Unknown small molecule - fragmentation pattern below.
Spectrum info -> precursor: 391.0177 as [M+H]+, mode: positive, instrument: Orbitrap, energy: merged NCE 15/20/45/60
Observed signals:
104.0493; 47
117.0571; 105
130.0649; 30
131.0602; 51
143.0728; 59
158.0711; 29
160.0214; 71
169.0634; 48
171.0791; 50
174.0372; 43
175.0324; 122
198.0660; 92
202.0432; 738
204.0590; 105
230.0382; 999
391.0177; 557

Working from [M+H]+: M = 391.0177 - 1.0073 = 390.0104 Da.
Accurate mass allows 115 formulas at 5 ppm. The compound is C17H12Cl2N4OS (-1.2 ppm, 13 rings plus double bonds).
Which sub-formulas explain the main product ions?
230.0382 C11H8N3OS+, loss of C6H5Cl2N
204.0590 C10H10N3S+, loss of C7H3Cl2NO
202.0432 C10H8N3S+, loss of C7H5Cl2NO
Result: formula C17H12Cl2N4OS, SMILES O=C(CSc1ccc(-c2cccnc2)nn1)Nc1cc(Cl)ccc1Cl
